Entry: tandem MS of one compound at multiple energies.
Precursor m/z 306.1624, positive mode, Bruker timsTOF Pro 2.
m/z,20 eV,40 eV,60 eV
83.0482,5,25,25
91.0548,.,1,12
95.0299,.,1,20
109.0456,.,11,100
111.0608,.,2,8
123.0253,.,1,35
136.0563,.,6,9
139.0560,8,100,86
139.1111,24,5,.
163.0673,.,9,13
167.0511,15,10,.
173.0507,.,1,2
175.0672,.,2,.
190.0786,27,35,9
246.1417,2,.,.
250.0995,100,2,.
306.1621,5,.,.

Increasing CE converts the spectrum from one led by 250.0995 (C12H13FN3O2+) to one led by 109.0456 (C7H6F+).
adduct: [M+H]+
fragments: 250.0995 C12H13FN3O2+, 190.0786 C10H9FN3+, 167.0511 C9H8FO2+, 139.0560 C8H8FO+, 123.0253 C7H4FO+, 109.0456 C7H6F+, 95.0299 C6H4F+, 91.0548 C7H7+
formula: C16H20FN3O2
smiles: COC(=O)C(Nc1cnn(C(C)(C)C)c1)c1ccc(F)cc1
